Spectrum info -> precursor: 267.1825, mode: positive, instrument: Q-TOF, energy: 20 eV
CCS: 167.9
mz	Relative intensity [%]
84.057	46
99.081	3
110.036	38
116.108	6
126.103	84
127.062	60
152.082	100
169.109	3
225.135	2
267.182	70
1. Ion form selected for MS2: [M+H]+
2. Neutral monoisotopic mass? 266.1743
3. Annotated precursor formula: C13H23N4O2+
4. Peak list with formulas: 152.082 C7H10N3O+; 127.062 C4H7N4O+; 126.103 C6H12N3+; 116.108 C6H14NO+; 110.036 C4H4N3O+; 84.057 C3H6N3+
5. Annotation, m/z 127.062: C4H7N4O+
6. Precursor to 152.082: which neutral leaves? C6H13NO
7. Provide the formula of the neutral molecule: C13H22N4O2
8. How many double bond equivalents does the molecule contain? 5
9. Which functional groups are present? urea; pyrazole
10. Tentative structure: CC(C)n1nccc1NC(=O)NC1(C)CCOCC1
